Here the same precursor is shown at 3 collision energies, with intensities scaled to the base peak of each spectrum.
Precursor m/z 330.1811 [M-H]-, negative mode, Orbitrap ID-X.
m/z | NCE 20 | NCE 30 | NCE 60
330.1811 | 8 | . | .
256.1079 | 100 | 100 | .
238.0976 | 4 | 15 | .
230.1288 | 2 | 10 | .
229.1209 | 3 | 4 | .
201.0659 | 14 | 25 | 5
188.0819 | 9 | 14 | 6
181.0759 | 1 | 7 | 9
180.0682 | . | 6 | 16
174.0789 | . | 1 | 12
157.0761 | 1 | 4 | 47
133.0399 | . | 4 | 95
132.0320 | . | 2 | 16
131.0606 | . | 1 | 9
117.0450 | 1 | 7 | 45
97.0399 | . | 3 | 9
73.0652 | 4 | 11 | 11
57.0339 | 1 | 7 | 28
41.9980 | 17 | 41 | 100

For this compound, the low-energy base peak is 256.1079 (C14H14N3O2-) and the high-energy base peak is 41.9980 (CNO-).
{"formula": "C18H25N3O3", "smiles": "CC(C)(C)OC(=O)N1CC(Nc2ccccc2NC(=O)C2CC2)C1"}
